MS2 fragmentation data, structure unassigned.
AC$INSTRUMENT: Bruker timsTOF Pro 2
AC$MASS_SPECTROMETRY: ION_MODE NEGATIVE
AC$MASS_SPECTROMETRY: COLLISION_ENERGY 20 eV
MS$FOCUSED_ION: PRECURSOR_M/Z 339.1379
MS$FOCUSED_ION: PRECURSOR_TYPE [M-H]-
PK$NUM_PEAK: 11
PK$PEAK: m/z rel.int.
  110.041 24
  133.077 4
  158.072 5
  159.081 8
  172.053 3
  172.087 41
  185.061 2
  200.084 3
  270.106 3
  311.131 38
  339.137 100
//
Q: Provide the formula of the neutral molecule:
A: C17H17FN6O
Q: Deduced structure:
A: Cc1ccc(NCC(=O)Nc2cccc(F)c2)cc1-n1nnnc1C
